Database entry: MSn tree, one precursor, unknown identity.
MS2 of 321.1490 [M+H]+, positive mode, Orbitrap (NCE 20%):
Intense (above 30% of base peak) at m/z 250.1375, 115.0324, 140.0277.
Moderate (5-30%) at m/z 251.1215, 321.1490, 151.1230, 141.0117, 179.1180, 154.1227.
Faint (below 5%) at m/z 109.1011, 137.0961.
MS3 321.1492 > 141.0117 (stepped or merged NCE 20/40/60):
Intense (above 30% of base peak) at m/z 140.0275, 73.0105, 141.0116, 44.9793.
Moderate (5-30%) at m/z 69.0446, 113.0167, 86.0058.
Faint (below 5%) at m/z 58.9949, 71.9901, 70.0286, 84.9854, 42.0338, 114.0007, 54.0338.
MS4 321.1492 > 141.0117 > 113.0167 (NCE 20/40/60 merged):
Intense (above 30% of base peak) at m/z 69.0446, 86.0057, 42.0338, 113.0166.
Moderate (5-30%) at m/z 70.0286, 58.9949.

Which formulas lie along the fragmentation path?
C14H21N6OS+ -(C9H16N4)-> C5H5N2OS+ -(CO)-> C4H5N2S+
{"formula": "C14H20N6OS", "smiles": "Cc1cnc(NC(=O)CC2(Cn3cnnn3)CCCCC2)s1"}
